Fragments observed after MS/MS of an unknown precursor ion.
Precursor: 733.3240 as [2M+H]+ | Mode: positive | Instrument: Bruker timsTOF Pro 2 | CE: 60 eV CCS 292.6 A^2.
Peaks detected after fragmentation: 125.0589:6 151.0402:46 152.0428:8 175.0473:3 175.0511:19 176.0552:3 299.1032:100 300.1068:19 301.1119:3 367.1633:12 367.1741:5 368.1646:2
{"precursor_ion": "C42H45N4O8+", "formula": "C21H22N2O4", "smiles": "COc1cc(C(=O)Nc2ccc3c(c2)C(=O)NC3)ccc1OC1CCCC1"}
